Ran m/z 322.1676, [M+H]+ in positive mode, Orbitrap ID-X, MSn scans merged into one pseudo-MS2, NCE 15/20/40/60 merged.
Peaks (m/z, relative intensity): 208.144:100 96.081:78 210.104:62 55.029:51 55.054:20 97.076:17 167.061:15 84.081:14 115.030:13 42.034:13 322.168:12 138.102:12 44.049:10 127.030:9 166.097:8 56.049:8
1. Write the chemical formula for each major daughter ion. 210.104 C10H13FN3O+, 208.144 C11H18N3O+, 96.081 C6H10N+
2. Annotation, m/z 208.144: C11H18N3O+
3. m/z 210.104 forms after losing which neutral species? C5H8N2O
4. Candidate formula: C15H20FN5O2
5. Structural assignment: CC(C)c1noc(CN2CCC(Oc3ncc(F)cn3)CC2)n1
